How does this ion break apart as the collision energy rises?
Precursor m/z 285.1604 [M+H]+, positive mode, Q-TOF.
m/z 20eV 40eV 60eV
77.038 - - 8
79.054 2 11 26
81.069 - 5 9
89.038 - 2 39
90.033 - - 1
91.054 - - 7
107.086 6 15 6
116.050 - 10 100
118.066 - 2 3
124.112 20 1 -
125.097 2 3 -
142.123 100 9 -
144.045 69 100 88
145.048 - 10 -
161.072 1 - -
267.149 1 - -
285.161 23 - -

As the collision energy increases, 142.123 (C8H16NO+) gives way to 116.050 (C8H6N+) as the dominant ion.
{"fragments": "144.045 C9H6NO+; 142.123 C8H16NO+; 124.112 C8H14N+; 116.050 C8H6N+; 107.086 C8H11+; 89.038 C7H5+; 79.054 C6H7+", "formula": "C17H20N2O2", "smiles": "O=C(NC1C2CCC(C2)C1CO)c1c[nH]c2ccccc12"}
